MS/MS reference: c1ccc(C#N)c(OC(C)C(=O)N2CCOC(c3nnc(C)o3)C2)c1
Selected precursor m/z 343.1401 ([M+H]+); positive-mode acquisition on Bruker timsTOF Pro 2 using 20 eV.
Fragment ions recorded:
343.141 | 100
224.103 | 71
170.093 | 55
146.060 | 8
98.060 | 6
196.108 | 6
168.077 | 6
Collision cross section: 170.6
